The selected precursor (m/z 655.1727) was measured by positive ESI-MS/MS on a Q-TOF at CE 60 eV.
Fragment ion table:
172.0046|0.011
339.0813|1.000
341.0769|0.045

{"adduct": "[2M+Na]+", "formula": "C13H20N2O3S2", "smiles": "S(C)(=O)(=O)NCCC(=O)N1CCc2sccc2C1CC"}
